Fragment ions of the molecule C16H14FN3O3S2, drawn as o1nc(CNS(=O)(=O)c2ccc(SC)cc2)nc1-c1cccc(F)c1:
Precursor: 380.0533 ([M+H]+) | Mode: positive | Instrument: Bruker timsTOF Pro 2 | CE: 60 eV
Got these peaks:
+++ [over 30%]: m/z 77.039, 79.055, 108.003, 111.027, 123.027, 139.022
++ [5 to 30%]: m/z 91.055, 97.011
